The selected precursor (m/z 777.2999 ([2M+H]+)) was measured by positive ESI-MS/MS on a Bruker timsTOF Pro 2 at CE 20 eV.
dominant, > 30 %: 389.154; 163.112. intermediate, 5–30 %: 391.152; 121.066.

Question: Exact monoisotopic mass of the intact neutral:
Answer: 388.1457
Question: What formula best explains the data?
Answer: C20H24N2O4S
Question: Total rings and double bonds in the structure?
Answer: 10
Question: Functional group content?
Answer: lactam; sulfonamide; benzene ring
Question: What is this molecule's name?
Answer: 1-oxo-N-{1-[4-(propan-2-yloxy)phenyl]ethyl}-1,2,3,4-tetrahydroisoquinoline-7-sulfonamide
Question: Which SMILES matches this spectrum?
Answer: CC(C)Oc1ccc(C(C)NS(=O)(=O)c2ccc3c(c2)C(=O)NCC3)cc1
